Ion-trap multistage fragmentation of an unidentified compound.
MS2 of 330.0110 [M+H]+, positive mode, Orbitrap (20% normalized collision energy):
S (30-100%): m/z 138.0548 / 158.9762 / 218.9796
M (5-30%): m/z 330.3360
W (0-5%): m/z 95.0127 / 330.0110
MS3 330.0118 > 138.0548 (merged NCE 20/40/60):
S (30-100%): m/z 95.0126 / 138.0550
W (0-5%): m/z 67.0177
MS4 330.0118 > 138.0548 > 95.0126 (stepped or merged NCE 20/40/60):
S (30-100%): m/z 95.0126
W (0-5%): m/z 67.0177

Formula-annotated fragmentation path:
C14H14Cl2NO2S+ -(C7H6Cl2S)-> C7H8NO2+ -(C2H5N)-> C5H3O2+
What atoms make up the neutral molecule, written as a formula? C14H13Cl2NO2S
What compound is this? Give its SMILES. O=C(NCCSCc1c(Cl)cccc1Cl)c1ccco1
